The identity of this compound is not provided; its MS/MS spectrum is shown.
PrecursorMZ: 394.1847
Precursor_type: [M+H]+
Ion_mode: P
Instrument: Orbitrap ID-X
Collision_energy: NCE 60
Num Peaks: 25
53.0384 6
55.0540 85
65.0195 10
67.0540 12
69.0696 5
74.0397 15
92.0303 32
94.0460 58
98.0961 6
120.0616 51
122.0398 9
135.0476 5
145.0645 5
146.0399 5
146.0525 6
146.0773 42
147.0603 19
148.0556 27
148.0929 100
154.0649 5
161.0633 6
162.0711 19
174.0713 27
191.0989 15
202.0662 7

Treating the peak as [M+H]+ leaves a neutral of 394.1847 - 1.0073 = 393.1774 Da.
Mass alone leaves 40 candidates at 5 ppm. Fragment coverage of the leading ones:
C12H30F2N5O3PS -0.2 ppm, 98%
C19H22F3N5O -0.6 ppm, 100%
C21H26ClF2N3 -2.3 ppm, 99%
We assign C19H22F3N5O, which fits the MS/MS peaks best (-0.6 ppm; RDBE = 10).
Annotated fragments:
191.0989 C8H13F2N2O+, loss of C11H10FN3
148.0929 C7H12F2N+, loss of C12H11FN4O
146.0773 C7H10F2N+, loss of C12H13FN4O
120.0616 C5H8F2N+, loss of C14H15FN4O
94.0460 C3H6F2N+, loss of C16H17FN4O
92.0303 C3H4F2N+, loss of C16H19FN4O
74.0397 C3H5FN+, loss of C16H18F2N4O
67.0540 C5H7+, loss of C14H16F3N5O
55.0540 C4H7+, loss of C15H16F3N5O
Fragment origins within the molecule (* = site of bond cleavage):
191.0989 *C(=O)NC1CCN(CC(F)F)CC1
148.0929 *C1CCN(CC(F)F)CC1
146.0773 *C1CCN(CC(F)F)CC1
Pretty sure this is C1CN(CC(F)F)CCC1NC(=O)c1nnn(-c2ccc(F)cc2)c1C1CC1 - formula checks out as C19H22F3N5O.
